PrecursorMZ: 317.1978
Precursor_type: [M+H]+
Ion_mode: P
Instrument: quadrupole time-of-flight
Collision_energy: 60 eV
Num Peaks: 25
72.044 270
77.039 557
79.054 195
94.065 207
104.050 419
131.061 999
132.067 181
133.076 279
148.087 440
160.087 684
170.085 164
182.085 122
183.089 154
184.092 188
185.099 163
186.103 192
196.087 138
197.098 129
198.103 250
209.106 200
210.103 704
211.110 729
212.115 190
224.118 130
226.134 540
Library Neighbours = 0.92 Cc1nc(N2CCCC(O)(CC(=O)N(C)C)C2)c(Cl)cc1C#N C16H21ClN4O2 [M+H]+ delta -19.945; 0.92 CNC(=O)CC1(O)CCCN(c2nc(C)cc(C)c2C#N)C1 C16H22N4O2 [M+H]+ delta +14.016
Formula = C17H24N4O2
Smiles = C(=O)(CC1(O)CCCN(c2nc(C)cc(C)c2C#N)C1)N(C)C
